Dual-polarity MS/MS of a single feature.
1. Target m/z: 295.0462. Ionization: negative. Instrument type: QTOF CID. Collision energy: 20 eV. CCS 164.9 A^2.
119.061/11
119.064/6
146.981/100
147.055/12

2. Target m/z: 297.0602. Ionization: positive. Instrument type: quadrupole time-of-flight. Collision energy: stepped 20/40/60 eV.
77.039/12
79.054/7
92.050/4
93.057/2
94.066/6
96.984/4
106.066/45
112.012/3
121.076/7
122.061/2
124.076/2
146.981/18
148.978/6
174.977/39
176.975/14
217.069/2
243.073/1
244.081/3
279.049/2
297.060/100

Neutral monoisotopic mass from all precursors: 296.0535 from 295.0462 as [M-H]-, 296.0529 from 297.0602 as [M+H]+.
- Give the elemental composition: C14H11ClF2N2O
- Identify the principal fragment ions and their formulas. from the [M+H]+ precursor, 174.977 C7H2ClF2O+, 146.981 C6H2ClF2+, 121.076 C7H9N2+, 106.066 C7H8N+, 77.039 C6H5+
- What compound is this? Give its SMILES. Cc1ccc(CNC(=O)c2cc(F)c(F)cc2Cl)cn1
